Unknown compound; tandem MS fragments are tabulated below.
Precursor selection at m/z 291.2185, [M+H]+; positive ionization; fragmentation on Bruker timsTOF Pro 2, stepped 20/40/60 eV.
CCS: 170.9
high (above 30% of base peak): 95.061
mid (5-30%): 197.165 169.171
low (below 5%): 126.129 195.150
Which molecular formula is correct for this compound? C16H26N4O
Give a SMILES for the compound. Cc1n[nH]cc1CN1CCNC(=O)C1CC1CCCCC1
